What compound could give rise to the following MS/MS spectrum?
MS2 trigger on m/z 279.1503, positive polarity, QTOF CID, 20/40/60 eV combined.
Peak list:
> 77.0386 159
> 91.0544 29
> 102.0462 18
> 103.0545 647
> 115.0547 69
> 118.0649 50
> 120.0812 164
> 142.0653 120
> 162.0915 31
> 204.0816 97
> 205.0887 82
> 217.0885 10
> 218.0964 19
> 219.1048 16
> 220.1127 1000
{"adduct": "[M+H]+", "formula": "C18H18N2O", "smiles": "CC(=O)NCC(c1ccccc1)c1c[nH]c2ccccc12"}
